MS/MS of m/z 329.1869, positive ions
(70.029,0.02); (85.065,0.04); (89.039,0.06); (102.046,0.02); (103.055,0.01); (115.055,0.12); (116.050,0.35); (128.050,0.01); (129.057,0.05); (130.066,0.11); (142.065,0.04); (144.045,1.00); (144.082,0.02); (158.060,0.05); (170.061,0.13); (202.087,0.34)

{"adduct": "[M+H]+", "neutral_mass": "328.1787", "candidate_formulas": "C14H27F3N2OS (0.0 ppm), C19H24N2O3 (+2.8 ppm), C11H29ClN6OS (-4.8 ppm), C14H25ClN6O (+5.4 ppm); 37 CHNOPSFCl formulas within 10 ppm", "formula": "C19H24N2O3", "precursor_ion": "C19H25N2O3+", "diagnostic_ions": "130.066 = indolylmethyl (quinolinium)", "rdbe": "9", "smiles": "COCCn1cc(C(=O)N2CCOC3CCCC32)c2ccccc21", "name": "1-(2-methoxyethyl)-3-{octahydrocyclopenta[b][1,4]oxazine-4-carbonyl}-1H-indole", "instrument": "Bruker timsTOF Pro 2", "collision_energy": "60 eV", "ccs": "178.2"}
